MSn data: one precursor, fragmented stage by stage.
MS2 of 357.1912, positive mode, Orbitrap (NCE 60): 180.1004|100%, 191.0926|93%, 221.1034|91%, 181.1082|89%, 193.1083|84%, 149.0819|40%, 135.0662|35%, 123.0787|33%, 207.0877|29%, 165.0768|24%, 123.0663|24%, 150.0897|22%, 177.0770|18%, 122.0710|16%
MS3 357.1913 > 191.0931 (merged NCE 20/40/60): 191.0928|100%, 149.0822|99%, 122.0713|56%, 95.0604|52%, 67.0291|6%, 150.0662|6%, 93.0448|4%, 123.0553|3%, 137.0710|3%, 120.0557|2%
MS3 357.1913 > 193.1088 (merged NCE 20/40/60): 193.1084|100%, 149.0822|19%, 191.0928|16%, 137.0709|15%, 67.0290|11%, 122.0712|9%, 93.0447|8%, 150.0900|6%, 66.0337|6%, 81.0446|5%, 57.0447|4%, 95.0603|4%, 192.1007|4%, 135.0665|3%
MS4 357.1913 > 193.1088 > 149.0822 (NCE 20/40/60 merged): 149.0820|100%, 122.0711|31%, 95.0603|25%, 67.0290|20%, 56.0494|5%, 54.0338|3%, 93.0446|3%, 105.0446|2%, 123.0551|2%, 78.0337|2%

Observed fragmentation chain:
C19H25N4O3+ -(C10H14O2)-> C9H11N4O+
C19H25N4O3+ -(C10H12O2)-> C9H13N4O+ -(C2H4O)-> C7H9N4+
Question: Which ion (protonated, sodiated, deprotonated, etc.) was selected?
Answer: [M+H]+
Question: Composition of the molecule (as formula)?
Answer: C19H24N4O3
Question: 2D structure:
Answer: CC(C)c1ccc(OCC(=O)Nc2cc(N3CCOCC3)ncn2)cc1
